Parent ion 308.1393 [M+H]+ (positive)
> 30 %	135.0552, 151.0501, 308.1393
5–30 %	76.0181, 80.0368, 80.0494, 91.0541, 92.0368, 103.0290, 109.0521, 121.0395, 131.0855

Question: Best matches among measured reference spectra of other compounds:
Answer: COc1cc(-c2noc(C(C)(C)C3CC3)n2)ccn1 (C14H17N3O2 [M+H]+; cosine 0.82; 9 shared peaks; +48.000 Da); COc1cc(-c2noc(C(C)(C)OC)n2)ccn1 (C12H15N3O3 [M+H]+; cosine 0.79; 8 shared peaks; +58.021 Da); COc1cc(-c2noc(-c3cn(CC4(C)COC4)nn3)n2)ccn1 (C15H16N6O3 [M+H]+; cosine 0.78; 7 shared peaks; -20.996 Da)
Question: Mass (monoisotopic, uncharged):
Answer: 307.1321
Question: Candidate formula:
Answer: C18H17N3O2
Question: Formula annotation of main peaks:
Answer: 131.0855 C10H11+; 121.0395 C6H5N2O+; 103.0290 C6H3N2+; 92.0368 C5H4N2+; 76.0181 C5H2N+
Question: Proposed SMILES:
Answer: Cn1ccc(-c2noc(C(c3ccccc3)C3CC3)n2)cc1=O
Question: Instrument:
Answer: Orbitrap ID-X, MSn scans merged into one pseudo-MS2
Question: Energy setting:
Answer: NCE 20/40/45/60 merged
